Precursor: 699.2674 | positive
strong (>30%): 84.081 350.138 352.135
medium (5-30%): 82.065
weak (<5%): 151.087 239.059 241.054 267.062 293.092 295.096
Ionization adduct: [2M+H]+
Elemental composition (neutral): C16H20ClN5O2
Substructures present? amide, secondary amine, benzene ring, piperidine, aryl chloride
Predicted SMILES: CCOc1c(Cl)cccc1NC(=O)c1cn(C2CCNCC2)nn1
Instrument: Bruker timsTOF Pro 2
Collision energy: stepped 20/40/60 eV
Collision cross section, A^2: 268.5
